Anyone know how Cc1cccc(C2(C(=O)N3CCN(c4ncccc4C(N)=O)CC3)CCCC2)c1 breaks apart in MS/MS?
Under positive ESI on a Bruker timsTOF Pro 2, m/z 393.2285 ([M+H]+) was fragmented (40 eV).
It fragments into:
{"msms": {"159.118": 999,"105.071": 704,"190.099": 122,"207.125": 27,"135.056": 22}}
CCS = 196.2
